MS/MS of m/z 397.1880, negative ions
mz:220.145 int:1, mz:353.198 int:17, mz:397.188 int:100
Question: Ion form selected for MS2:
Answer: [M-H]-
Question: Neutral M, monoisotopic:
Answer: 398.1954
Question: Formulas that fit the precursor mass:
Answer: C21H26N4O4 (-0.3 ppm), C12H25F3N10S (+4.1 ppm), C11H27FN10O3S (-4.9 ppm); 44 CHNOPSFCl formulas within 5 ppm
Question: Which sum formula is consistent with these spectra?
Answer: C21H26N4O4
Question: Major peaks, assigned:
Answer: 353.198 C20H25N4O2-
Question: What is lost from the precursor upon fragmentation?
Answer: CO2 (carbon dioxide) to 353.198
Question: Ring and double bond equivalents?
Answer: 11
Question: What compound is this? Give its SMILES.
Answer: Cn1cc(C2C(CNC(=O)c3cccc(C(=O)O)c3)CC(=O)N2C(C)(C)C)cn1
Question: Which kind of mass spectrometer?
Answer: Orbitrap ID-X
Question: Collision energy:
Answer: 20% (normalized)
